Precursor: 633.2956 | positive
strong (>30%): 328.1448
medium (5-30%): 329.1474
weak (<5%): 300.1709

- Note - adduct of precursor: [2M+Na]+
- Formula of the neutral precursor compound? C16H20FN3O2
- Instrument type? Bruker timsTOF Pro 2
- Energy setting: stepped 20/40/60 eV
- CCS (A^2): 239.6
